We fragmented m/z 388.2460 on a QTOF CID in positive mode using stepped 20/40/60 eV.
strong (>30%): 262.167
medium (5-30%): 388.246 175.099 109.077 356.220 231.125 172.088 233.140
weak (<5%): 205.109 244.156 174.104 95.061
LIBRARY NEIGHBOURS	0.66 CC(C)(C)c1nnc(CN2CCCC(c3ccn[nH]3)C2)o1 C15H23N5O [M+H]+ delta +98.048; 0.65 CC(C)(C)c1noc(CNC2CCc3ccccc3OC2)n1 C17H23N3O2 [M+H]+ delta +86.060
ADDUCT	[M+H]+
FORMULA	C19H29N7O2
PRECURSOR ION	C19H30N7O2+
FRAGMENTS	262.167 C13H20N5O+, 175.099 C9H11N4+, 109.077 C6H9N2+
SMILES	CNC(=O)c1nc(C)c(C)c(N2CCC(NCc3c(C)cnn3COC)C2)n1
